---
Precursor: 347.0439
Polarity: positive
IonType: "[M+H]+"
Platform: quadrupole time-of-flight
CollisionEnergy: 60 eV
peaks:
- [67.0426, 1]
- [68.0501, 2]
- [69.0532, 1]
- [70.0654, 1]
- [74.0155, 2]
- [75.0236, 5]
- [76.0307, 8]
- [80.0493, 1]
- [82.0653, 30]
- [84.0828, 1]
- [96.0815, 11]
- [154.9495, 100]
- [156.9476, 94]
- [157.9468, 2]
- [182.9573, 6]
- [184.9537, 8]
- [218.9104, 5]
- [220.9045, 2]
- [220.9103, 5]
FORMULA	C13H19BrN2O2S
SMILES	CNCC1CCCN(S(=O)(=O)c2ccc(Br)cc2)C1
